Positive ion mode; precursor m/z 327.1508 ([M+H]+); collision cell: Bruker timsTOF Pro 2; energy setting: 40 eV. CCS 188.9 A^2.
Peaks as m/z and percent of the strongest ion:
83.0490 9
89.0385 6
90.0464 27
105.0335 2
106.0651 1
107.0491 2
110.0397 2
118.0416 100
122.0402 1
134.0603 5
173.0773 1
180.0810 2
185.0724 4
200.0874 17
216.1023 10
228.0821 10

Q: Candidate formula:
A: C19H19FN2O2
Q: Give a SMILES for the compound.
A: c1(F)ccc(NC(=O)c2ccc(CNC(=O)C3CC3C)cc2)cc1
